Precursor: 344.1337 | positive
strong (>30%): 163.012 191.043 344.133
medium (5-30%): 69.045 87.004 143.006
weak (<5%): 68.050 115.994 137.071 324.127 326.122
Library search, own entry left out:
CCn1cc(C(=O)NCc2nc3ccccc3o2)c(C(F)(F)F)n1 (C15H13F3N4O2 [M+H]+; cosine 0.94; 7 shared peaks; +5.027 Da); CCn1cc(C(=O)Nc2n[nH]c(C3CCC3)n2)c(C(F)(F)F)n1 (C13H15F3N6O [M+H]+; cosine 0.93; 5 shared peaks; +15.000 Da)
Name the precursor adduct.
[M+H]+
Which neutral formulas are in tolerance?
C14H16F3N5O2 (+2.4 ppm), C12H21F3N3O3P (-2.4 ppm), C16H22FNO4S (+3.1 ppm), C8H18F5N5O4 (-4.3 ppm), C15H25Cl2F2NO (-5.0 ppm); 59 CHNOPSFCl formulas within 10 ppm
MolecularFormula:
C14H16F3N5O2
Annotate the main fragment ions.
191.043 C7H6F3N2O+, 163.012 C5H2F3N2O+, 143.006 C5HF2N2O+
Connectivity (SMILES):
CCn1cc(C(=O)NC2CC(O)C2n2cccn2)c(C(F)(F)F)n1
Instrument:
Bruker timsTOF Pro 2
CE:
stepped 20/40/60 eV
Collision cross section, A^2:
171.2
